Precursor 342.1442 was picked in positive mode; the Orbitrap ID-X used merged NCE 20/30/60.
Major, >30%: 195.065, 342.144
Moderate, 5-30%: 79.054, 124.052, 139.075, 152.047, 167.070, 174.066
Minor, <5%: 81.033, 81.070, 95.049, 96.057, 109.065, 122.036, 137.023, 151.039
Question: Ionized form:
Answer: [M+H]+
Question: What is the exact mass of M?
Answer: 341.1376
Question: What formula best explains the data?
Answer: C18H19N3O4
Question: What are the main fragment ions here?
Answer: 195.065 C10H11O4+; 174.066 C9H8N3O+; 167.070 C9H11O3+; 152.047 C8H8O3+; 139.075 C8H11O2+; 124.052 C7H8O2+; 122.036 C7H6O2+; 109.065 C7H9O+
Question: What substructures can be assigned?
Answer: amide; methoxy; benzene ring; imidazole
Question: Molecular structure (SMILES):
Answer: COc1cc(C(=O)Nc2nc3ccccc3n2C)cc(OC)c1OC
